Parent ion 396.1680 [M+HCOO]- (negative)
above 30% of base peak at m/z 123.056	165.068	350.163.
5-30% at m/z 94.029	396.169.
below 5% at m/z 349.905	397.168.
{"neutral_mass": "351.1695", "formula": "C19H21N5O2", "precursor_ion": "C20H22N5O4-", "neutral_losses": "CH2O2 (formic acid from the adduct) to 350.163", "rdbe": "12", "groups": "amide, nitrile, pyridine, pyrrolidine", "smiles": "CC(=O)NCc1cc(OC2CCN(c3ccc(C#N)c(C)n3)C2)ccn1", "name": "N-[(4-{[1-(5-cyano-6-methylpyridin-2-yl)pyrrolidin-3-yl]oxy}pyridin-2-yl)methyl]acetamide", "instrument": "Bruker timsTOF Pro 2", "collision_energy": "20/40/60 eV combined", "ccs": "202.7"}
